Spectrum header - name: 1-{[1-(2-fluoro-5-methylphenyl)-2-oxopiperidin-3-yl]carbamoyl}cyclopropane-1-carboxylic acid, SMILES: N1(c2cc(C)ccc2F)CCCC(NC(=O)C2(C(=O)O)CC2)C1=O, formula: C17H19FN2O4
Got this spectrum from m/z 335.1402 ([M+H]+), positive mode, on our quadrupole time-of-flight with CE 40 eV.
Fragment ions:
5 to 30%	138.0721 [C8H9FN+] 205.1141 [C12H14FN2+] 113.0238 [C5H5O3+] 136.0563 [C8H7FN+] 206.0985 [C12H13FNO+]
over 30%	178.1034 [C11H13FN+] 249.1040 [C13H14FN2O2+]
CCS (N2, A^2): 177.5
